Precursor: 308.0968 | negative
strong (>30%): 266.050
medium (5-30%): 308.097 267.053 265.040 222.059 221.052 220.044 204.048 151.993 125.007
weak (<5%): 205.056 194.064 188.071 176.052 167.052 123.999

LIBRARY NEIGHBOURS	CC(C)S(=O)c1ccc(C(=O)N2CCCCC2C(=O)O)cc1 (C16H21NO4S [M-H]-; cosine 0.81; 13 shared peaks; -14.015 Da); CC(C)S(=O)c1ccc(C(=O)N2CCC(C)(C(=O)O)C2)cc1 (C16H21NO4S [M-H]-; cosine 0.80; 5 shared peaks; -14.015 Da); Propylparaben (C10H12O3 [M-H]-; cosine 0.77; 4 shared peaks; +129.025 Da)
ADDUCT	[M-H]-
FORMULA	C15H19NO4S
SMILES	CC(C)S(=O)c1ccc(C(=O)N2CCCC2C(=O)O)cc1
INSTRUMENT	Bruker timsTOF Pro 2
COLLISION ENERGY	20 eV
CCS	174.8
